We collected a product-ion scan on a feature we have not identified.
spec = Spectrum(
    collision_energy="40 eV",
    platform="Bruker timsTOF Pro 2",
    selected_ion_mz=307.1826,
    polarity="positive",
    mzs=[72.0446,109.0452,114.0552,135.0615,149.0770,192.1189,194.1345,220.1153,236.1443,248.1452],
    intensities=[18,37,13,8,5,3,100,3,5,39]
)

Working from [M+H]+: M = 307.1826 - 1.0073 = 306.1753 Da.
My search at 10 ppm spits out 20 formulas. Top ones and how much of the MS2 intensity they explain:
C17H23FN2O2 +3.2 ppm, 91%
C7H21F3N8O2 +4.5 ppm, 60%
C10H20F2N8O +8.2 ppm, 87%
C12H26N4O3S +9.0 ppm, 77%
C17H23FN2O2 explains the most fragment signal, so it is taken as the formula (+3.2 ppm, 7 rings plus double bonds).
How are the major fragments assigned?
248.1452 C15H19FNO+, loss of C2H5NO
236.1443 C14H19FNO+, loss of C3H5NO
194.1345 C12H17FN+, loss of C5H7NO2
135.0615 C9H8F+, loss of C8H16N2O2
114.0552 C5H8NO2+, loss of C12H16FN
109.0452 C7H6F+, loss of C10H18N2O2; fluorobenzyl
72.0446 C3H6NO+, loss of C14H18FNO
Best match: N-(3-{4-[(4-fluorophenyl)methyl]piperidin-1-yl}-3-oxopropyl)acetamide (C17H23FN2O2), SMILES CC(=O)NCCC(=O)N1CCC(Cc2ccc(F)cc2)CC1
